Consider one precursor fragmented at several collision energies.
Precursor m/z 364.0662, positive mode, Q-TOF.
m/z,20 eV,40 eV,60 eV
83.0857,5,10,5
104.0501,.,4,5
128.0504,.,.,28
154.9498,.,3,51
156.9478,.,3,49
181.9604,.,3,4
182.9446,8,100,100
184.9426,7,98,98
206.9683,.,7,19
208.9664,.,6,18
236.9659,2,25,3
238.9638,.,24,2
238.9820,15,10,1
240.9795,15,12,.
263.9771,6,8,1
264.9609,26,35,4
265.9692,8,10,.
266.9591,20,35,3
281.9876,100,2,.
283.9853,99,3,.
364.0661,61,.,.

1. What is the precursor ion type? [M+H]+
2. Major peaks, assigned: 281.9876 C10H9BrN3O2+, 265.9692 C10H7BrN2O2+, 264.9609 C10H6BrN2O2+, 238.9820 C9H8BrN2O+, 236.9659 C9H6BrN2O+, 154.9498 C6H4Br+, 83.0857 C6H11+
3. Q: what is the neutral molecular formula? C16H18BrN3O2
4. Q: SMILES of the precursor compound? O=C(Cc1noc(-c2ccccc2Br)n1)NC1CCCCC1
